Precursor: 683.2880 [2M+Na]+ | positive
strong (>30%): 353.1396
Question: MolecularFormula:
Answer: C17H19FN4O2
Question: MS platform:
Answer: Bruker timsTOF Pro 2
Question: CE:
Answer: 40 eV
Question: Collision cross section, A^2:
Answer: 272.3
